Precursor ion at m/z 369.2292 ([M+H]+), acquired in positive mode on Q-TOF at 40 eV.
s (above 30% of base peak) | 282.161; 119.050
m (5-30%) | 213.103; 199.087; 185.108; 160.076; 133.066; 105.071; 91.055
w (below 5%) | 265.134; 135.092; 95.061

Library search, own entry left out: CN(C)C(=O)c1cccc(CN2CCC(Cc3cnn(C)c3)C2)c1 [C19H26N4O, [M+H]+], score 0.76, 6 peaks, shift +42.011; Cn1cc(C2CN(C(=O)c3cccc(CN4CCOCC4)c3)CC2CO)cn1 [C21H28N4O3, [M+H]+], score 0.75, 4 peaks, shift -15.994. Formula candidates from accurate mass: C18H37FO2S2 (+0.1 ppm), C21H28N4O2 (+1.9 ppm), C17H33FO7 (+2.4 ppm), C18H32ClF3N2 (+3.6 ppm); 41 CHNOPSFCl formulas within 10 ppm. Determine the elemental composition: C21H28N4O2. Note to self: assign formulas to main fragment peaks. 282.161 C17H20N3O+; 185.108 C12H13N2+; 160.076 C10H10NO+; 119.050 C8H7O+; 91.055 C7H7+. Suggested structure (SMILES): Cn1cc(CC2CCN(C(=O)c3cccc(CN4CCOCC4)c3)C2)cn1. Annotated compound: 4-[(3-{3-[(1-methyl-1H-pyrazol-4-yl)methyl]pyrrolidine-1-carbonyl}phenyl)methyl]morpholine.
